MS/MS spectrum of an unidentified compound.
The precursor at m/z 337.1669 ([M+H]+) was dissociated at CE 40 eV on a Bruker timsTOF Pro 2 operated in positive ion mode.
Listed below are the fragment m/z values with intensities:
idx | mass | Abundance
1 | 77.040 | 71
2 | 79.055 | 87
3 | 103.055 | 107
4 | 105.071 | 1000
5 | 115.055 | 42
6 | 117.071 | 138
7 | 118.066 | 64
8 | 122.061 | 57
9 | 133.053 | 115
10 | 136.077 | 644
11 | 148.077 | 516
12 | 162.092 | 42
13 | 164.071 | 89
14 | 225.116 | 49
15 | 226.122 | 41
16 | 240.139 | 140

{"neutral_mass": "336.1586", "precursor_ion": "C19H21N4O2+", "fragments": "148.077 C9H10NO+, 136.077 C8H10NO+, 105.071 C8H9+", "diagnostic_ions": "77.040 = phenyl", "formula": "C19H20N4O2", "rdbe": "12", "groups": "amide, methoxy, benzene ring", "smiles": "COc1ccc(N(CCc2ccccc2)C(=O)Cn2cncn2)cc1"}
